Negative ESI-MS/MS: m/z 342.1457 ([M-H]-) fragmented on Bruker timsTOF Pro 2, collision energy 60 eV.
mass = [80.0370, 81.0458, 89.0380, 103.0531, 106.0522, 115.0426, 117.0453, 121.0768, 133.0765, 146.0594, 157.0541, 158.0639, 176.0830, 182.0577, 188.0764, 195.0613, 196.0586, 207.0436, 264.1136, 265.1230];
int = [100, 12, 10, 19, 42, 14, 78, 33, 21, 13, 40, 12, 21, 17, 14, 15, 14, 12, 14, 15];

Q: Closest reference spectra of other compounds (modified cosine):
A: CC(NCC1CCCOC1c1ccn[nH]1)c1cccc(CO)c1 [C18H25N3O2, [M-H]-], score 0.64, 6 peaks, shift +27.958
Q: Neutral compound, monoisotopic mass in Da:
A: 343.1532
Q: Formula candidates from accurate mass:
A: C18H21N3O4 (-0.7 ppm), C19H22FN3S (+3.3 ppm), C12H26ClN3O6 (+5.7 ppm); 53 CHNOPSFCl formulas within 10 ppm
Q: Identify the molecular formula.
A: C18H21N3O4
Q: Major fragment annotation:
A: 182.0577 C7H8N3O3-, 176.0830 C9H10N3O-, 158.0639 C10H8NO-, 157.0541 C10H7NO-, 121.0768 C7H9N2-, 117.0453 C7H5N2-, 115.0426 C8H5N-, 81.0458 C4H5N2-
Q: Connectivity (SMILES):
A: COCc1cccc(C(=O)N2CCCCC2c2[nH]ncc2C(=O)O)c1
